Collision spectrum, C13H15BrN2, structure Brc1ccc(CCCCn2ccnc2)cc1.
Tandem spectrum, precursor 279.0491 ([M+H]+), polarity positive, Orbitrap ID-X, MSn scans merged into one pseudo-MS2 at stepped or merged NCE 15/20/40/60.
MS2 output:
63.023 42 | 69.044 503 | 89.038 155 | 90.046 170 | 104.062 38 | 168.965 840 | 279.049 1000
